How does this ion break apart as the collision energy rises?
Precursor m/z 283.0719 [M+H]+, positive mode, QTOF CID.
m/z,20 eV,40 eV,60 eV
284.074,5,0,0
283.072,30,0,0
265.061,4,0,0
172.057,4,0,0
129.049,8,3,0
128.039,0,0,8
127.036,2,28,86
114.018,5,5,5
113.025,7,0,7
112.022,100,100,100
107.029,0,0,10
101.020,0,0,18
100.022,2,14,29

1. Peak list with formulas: 127.036 C7H5F2+, 112.022 C5H6NS+, 107.029 C7H4F+, 100.022 C4H6NS+
2. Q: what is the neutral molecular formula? C13H12F2N2OS
3. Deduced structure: c1csc(CCNC(=O)Cc2ccc(F)c(F)c2)n1
4. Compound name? 2-(3,4-difluorophenyl)-N-[2-(1,3-thiazol-2-yl)ethyl]acetamide
